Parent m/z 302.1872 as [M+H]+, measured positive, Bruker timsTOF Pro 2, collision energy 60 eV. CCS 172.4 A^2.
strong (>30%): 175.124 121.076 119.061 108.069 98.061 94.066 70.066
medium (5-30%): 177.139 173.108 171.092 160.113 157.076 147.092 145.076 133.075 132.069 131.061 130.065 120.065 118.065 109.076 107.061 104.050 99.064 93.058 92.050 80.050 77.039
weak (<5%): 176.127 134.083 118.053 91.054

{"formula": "C17H23N3O2", "smiles": "O=C1CCCC(C(=O)Nc2ccccc2N2CCCCC2)N1", "name": "(2R)-6-oxo-N-[2-(piperidin-1-yl)phenyl]piperidine-2-carboxamide"}
